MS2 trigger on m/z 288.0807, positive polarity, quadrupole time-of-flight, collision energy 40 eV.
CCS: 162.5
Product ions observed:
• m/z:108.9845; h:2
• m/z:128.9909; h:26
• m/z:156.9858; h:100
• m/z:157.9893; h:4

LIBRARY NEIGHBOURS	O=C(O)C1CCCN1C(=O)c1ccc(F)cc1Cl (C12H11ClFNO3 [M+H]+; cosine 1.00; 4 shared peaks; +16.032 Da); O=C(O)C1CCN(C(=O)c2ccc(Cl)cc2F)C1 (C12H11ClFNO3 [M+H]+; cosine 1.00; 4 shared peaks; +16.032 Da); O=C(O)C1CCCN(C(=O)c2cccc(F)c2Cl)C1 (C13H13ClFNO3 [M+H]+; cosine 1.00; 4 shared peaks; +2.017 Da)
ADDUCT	[M+H]+
CANDIDATE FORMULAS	C14H10F5N (+0.3 ppm), C13H15ClFNO3 (+3.4 ppm), C11H12ClF2N5 (-5.2 ppm), C8H16Cl2FN5O (+6.4 ppm), C16H11F2NO2 (-8.2 ppm); 40 CHNOPSFCl formulas within 10 ppm
FORMULA	C13H15ClFNO3
PRECURSOR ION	C13H16ClFNO3+
FRAGMENTS	156.9858 C7H3ClFO+; 128.9909 C6H3ClF+
GROUPS	carboxylic acid, amide, benzene ring, aryl fluoride, aryl chloride
NAME	3-[1-(3-chloro-4-fluorophenyl)-N-(propan-2-yl)formamido]propanoic acid
SMILES	CC(C)N(CCC(=O)O)C(=O)c1ccc(F)c(Cl)c1
